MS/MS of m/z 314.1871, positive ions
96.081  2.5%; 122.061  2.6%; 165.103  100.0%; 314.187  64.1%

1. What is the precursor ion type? [M+H]+
2. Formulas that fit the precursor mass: C10H25ClFN7O (+1.6 ppm), C9H25FN7O2P (+2.2 ppm), C18H23N3O2 (+2.5 ppm), C15H24F5N (-9.8 ppm); 25 CHNOPSFCl formulas within 10 ppm
3. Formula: C18H23N3O2
4. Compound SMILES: CCc1ccc(NC(=O)CN2CCC(c3ncco3)CC2)cc1
5. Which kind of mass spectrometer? Bruker timsTOF Pro 2
6. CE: 20 eV
7. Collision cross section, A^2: 181.9
